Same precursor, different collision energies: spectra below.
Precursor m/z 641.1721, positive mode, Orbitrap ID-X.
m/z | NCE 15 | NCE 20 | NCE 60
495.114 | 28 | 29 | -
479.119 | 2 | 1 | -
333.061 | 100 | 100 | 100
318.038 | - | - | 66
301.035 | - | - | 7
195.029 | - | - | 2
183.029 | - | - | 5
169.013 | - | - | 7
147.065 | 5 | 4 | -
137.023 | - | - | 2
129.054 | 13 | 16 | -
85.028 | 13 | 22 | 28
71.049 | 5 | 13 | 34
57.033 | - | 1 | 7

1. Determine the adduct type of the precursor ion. [M+H]+
2. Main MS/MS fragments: 495.114 C22H23O13+, 333.061 C16H13O8+, 129.054 C6H9O3+, 85.028 C4H5O2+, 71.049 C4H7O+
3. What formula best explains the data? C28H32O17
4. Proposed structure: COc1cc(O)c2c(=O)c(OC3OC(C)C(O)C(O)C3O)c(-c3ccc(O)c(O)c3)oc2c1OC1OC(CO)C(O)C(O)C1O
